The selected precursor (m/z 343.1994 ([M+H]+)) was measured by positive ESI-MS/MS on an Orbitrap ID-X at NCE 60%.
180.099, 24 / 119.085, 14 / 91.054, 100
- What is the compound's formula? C18H25F3N2O
- Annotate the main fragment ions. 180.099 C8H13F3N+, 119.085 C9H11+, 91.054 C7H7+
- RDBE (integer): 6
- Compound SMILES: CCC(C(=O)NCC1CCN(CC(F)(F)F)CC1)c1ccccc1
